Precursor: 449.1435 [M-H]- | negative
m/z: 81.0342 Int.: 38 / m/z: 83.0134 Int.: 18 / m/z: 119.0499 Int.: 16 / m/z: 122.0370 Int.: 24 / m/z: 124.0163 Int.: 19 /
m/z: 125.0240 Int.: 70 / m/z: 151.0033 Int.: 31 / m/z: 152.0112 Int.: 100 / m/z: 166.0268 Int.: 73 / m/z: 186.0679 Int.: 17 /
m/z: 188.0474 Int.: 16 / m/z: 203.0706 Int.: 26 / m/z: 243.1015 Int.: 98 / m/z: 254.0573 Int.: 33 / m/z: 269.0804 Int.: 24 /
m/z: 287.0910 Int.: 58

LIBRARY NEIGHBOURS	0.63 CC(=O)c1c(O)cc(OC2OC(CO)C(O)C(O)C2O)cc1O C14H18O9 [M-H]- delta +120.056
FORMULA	C22H26O10
FRAGMENTS	287.0910 C16H15O5-, 254.0573 C15H10O4-, 243.1015 C15H15O3-, 203.0706 C12H11O3-, 166.0268 C8H6O4-, 125.0240 C6H5O3-, 122.0370 C7H6O2-, 81.0342 C5H5O-
CLASS	Flavonoid glycosides
NP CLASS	Shikimates and Phenylpropanoids / Flavonoids
SMILES	COc1cc(O)c(C(=O)CCc2ccc(O)cc2)c(OC2OC(CO)C(O)C(O)C2O)c1
NAME	Asebotin
INSTRUMENT	Orbitrap ID-X
COLLISION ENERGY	NCE 60
